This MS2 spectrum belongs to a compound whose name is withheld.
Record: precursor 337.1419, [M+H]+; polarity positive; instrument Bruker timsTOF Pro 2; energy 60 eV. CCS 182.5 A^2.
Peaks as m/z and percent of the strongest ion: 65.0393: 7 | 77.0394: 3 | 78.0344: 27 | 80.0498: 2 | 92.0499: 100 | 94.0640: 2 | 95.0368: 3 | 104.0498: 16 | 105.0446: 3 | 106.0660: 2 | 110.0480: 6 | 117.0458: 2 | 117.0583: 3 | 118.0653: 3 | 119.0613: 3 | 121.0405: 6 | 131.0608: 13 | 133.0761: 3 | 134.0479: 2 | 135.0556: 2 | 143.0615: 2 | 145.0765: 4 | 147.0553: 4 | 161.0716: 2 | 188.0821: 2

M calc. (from [M+H]+): 337.1419 - 1.0073 = 336.1346 Da
65 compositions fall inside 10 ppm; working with C17H16N6O2 (+3.4 ppm; RDBE 13).
Sub-formulas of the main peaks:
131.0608 C8H7N2+, loss of C9H10N4O2
121.0405 C6H5N2O+, loss of C11H12N4O
104.0498 C7H6N+, loss of C10H11N5O2
92.0499 C6H6N+, loss of C11H11N5O2
78.0344 C5H4N+, loss of C12H13N5O2
These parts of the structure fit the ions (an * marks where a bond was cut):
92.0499 *Cc1ccccn1
78.0344 *c1ccccn1
This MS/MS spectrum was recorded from CC1CN(C(=O)c2cn(Cc3ccccn3)nn2)c2cccnc2O1, which has the formula C17H16N6O2.
